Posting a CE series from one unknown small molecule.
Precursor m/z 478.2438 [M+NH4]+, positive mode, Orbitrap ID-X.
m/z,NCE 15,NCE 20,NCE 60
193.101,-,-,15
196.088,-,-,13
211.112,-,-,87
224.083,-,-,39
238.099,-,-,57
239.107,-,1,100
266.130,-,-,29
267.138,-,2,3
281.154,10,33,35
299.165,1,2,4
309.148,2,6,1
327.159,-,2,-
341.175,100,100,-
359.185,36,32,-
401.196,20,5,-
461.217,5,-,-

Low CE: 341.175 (C21H25O4+) most intense. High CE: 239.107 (C16H15O2+) most intense.
formula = C25H32O8
class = Diterpenoids
smiles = COC(=O)C1(C)CCC(OC(C)=O)C2(C)c3c(O)cc(C(C)C)cc3C(=O)C(OC(C)=O)C12
